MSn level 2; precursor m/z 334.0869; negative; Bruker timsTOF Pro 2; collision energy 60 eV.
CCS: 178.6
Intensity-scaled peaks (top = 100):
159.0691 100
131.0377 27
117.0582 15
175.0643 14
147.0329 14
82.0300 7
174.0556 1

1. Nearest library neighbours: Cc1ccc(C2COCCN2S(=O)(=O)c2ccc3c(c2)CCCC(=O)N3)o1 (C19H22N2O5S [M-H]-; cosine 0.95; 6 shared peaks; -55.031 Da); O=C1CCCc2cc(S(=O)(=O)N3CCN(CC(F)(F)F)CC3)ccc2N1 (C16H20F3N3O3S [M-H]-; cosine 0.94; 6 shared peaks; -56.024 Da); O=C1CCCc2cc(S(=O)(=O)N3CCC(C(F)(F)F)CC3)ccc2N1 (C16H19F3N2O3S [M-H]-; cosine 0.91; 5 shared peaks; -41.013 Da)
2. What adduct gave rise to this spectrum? [M-H]-
3. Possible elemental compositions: C15H17N3O4S (+0.6 ppm), C15H15ClFN5O (-2.2 ppm), C10H18ClN7O2S (+3.1 ppm), C9H20Cl2FN5O3 (+4.3 ppm), C13H16F3N3O2S (+7.9 ppm); 75 CHNOPSFCl formulas within 10 ppm
4. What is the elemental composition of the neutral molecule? C15H17N3O4S
5. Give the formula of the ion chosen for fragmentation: C15H16N3O4S-
6. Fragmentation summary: 159.0691 C10H9NO-, 131.0377 C8H5NO-, 117.0582 C8H7N-
7. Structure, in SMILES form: Cc1cnc(CNS(=O)(=O)c2ccc3c(c2)CCCC(=O)N3)o1
